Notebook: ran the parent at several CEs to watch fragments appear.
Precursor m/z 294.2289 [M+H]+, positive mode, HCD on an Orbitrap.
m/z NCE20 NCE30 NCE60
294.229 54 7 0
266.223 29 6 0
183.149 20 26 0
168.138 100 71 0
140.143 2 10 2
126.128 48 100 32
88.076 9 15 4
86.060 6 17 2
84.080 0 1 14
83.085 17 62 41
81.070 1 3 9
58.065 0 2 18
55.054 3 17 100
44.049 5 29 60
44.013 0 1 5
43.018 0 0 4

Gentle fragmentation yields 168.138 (C10H18NO+) as the main ion, while stronger fragmentation makes 55.054 (C4H7+) the main ion.
1. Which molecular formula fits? C15H27N5O
2. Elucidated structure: CCN(C(=O)Cn1nnnc1C(C)(C)C)C1CCCCC1
